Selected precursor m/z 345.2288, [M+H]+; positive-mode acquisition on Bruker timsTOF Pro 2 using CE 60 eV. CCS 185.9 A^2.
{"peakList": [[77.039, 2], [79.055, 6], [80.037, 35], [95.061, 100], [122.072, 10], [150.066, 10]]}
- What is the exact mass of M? 344.2212
- Ion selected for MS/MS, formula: C19H29N4O2+
- What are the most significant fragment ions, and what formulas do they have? 150.066 C7H8N3O+; 122.072 C6H8N3+; 80.037 C4H4N2+; 79.055 C6H7+
- What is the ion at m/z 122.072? C6H8N3+
- Seeing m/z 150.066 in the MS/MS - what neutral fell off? C12H21NO
- What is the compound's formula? C19H28N4O2
- Groups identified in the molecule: amide, morpholine
- In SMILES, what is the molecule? O=C(c1cnc(N(C)C)cn1)N1CC(C)(C)OC2(CC3CCC2C3)C1
